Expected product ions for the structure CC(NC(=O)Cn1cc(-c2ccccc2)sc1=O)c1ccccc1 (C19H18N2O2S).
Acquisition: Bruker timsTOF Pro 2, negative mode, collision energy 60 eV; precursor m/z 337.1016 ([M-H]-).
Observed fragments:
[116.050, 100]
[162.037, 13]
[176.018, 16]
